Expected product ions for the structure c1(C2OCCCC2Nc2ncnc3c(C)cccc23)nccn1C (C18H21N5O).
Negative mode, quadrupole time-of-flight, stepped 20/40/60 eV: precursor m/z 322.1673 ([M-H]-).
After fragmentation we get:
158.0722	100
322.1702	62
141.0443	28
131.0627	19
